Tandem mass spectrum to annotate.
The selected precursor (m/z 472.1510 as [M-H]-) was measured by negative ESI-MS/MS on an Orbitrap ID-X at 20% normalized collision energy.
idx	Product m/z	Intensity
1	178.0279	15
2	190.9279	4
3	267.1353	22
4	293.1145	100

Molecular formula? C22H19F4N7O
Identify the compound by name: AD80
Any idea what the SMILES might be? C(C)(C)n1nc(-c2ccc(NC(=O)Nc3cc(C(F)(F)F)ccc3F)cc2)c2c(N)ncnc21
